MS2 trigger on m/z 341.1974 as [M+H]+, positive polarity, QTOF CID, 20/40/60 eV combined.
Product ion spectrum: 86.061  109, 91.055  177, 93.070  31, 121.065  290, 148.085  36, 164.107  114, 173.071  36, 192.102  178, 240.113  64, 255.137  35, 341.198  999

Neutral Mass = 340.1899
Precursor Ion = C19H25N4O2+
Fragments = 192.102 C11H14NO2+; 121.065 C8H9O+; 91.055 C7H7+
Diagnostic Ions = 91.055 = benzyl/tropylium
Formula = C19H24N4O2
Rdbe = 10
Groups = amide, aniline nitrogen, benzene ring, pyrimidine
Smiles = CN(C)C(=O)COc1ccccc1CNc1ccnc(C2(C)CC2)n1
